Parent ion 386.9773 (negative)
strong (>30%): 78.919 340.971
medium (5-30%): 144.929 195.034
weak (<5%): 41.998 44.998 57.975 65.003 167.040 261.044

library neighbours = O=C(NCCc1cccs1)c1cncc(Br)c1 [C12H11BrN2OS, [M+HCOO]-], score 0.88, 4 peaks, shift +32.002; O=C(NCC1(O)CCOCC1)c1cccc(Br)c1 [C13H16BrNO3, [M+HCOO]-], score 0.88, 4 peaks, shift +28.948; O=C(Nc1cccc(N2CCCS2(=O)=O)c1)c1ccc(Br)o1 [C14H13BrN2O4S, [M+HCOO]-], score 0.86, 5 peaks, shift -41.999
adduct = [M+HCOO]-
formula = C11H11BrN4O2S
fragments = 340.971 C11H10BrN4O2S-, 195.034 C7H7N4OS-, 78.919 Br-
diagnostic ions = 78.919 = bromide, 41.998 = cyanate
rdbe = 8
smiles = Cc1nnc(N2CC(NC(=O)c3ccc(Br)o3)C2)s1
instrument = Orbitrap ID-X, MSn scans merged into one pseudo-MS2
collision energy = NCE 15/20/40/60 merged
